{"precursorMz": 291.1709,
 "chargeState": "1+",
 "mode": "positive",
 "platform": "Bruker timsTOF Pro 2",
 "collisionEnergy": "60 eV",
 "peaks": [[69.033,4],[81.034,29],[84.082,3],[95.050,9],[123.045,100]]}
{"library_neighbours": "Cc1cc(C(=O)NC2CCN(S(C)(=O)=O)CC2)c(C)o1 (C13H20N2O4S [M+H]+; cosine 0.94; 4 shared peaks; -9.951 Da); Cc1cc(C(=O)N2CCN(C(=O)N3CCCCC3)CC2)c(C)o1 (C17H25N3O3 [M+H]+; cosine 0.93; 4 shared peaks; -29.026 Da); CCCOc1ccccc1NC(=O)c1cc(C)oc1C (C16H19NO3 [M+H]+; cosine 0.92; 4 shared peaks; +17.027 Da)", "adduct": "[M+H]+", "formula": "C16H22N2O3", "fragments": "123.045 C7H7O2+; 95.050 C6H7O+; 81.034 C5H5O+; 69.033 C4H5O+", "diagnostic_ions": "84.082 = tetrahydropyridinium (piperidine type)", "groups": "amide, piperidine, furan", "smiles": "Cc1cc(C(=O)NC2CCN(C(=O)C3CC3)CC2)c(C)o1"}
